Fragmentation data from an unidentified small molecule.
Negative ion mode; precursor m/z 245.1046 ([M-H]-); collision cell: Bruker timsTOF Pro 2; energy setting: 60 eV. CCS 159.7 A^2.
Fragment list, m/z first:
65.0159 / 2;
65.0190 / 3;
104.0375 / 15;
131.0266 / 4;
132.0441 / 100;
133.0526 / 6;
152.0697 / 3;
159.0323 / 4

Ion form [M-H]-; neutral M computed as 245.1046 + 1.0073 = 246.1119.
Neutral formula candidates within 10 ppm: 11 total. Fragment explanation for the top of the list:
C12H14N4O2 +0.8 ppm, 98%
C9H18ClF3N2 +3.3 ppm, 84%
C7H14F4N4O +6.1 ppm, 84%
C11H18O6 +6.2 ppm, 75%
Anyone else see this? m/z 159.0323 fits C7H3N4O- from C12H14N4O2 but nothing from C9H18ClF3N2.
Selected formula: C12H14N4O2 (error +0.8 ppm, RDBE 8).
Peak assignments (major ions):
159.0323 C7H3N4O-, loss of C5H10O
133.0526 C6H5N4-, loss of C6H8O2
Assign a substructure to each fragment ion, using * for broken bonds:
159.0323 *C(=O)Nc1ccc2[nH]nnc2c1
133.0526 *Nc1ccc2[nH]nnc2c1
Hence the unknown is O=C(Nc1ccc2[nH]nnc2c1)C1CCCOC1, corresponding to C12H14N4O2.
